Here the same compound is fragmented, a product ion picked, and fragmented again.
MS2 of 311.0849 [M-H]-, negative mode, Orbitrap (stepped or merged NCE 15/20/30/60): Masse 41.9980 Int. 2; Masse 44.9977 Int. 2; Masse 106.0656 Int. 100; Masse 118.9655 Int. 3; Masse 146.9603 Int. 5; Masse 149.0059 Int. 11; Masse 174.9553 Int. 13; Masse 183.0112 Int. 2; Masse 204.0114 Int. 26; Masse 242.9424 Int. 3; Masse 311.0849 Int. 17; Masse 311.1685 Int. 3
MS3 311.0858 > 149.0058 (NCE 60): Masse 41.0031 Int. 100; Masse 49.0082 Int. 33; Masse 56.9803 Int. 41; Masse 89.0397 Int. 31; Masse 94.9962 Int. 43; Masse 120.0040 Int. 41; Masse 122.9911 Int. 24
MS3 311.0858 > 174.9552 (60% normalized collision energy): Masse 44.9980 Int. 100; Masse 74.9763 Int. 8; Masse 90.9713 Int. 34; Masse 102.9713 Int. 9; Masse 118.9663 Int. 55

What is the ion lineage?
C17H15N2O2S- -(C9H10N2O)-> C8H5OS-
{"formula": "C17H16N2O2S", "smiles": "c1(CNC(=O)Nc2ccccc2C)cc(-c2ccoc2)cs1"}
